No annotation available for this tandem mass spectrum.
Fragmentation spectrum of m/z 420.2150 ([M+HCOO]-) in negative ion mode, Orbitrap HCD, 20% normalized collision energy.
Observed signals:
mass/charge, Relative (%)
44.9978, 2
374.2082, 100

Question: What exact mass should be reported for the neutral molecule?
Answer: 375.2171
Question: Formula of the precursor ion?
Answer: C22H26N7O2-
Question: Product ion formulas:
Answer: 374.2082 C21H24N7-
Question: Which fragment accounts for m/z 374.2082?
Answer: C21H24N7-
Question: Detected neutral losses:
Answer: CH2O2 (formic acid from the adduct) to 374.2082
Question: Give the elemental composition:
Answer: C21H25N7
Question: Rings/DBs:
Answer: 13
Question: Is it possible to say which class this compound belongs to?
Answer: Diazinanes / Piperazines
Question: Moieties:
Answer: tertiary amine; benzene ring; piperazine; pyrazole; pyrimidine
Question: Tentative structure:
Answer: Cc1cc(Nc2cc(N3CCN(C)CC3)nc(C=Cc3ccccc3)n2)n[nH]1
